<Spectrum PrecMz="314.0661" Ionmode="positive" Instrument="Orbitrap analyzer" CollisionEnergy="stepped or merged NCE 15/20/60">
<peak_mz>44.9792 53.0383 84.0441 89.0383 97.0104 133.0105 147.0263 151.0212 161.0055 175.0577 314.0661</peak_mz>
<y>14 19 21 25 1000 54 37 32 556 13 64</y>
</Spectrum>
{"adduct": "[M+H]+", "neutral_mass": "313.0595", "formula": "C17H15NOS2", "rdbe": "11", "groups": "amide, benzene ring, thiophene", "smiles": "O=C(c1cc2ccccc2s1)N(Cc1ccsc1)C1CC1"}
